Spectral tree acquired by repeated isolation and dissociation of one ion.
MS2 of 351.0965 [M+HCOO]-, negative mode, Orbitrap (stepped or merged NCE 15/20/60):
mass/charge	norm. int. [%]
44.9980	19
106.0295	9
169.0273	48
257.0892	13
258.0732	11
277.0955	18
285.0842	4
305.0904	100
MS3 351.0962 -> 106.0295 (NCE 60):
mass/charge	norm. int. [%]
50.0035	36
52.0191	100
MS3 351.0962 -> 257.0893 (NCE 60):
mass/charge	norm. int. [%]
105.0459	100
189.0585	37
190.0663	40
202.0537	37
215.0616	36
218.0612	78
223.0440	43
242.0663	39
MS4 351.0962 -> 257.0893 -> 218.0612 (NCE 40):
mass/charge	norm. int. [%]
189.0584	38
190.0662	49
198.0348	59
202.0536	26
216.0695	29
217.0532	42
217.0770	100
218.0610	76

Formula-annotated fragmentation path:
C17H14F3N2O3- -(C11H10F3NO2)-> C6H4NO-
C17H14F3N2O3- -(C2H3FO3)-> C15H11F2N2-
Q: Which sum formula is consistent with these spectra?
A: C16H13F3N2O
Q: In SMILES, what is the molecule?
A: N#CC1(CC(=O)NCC#Cc2ccc(C(F)(F)F)cc2)CC1
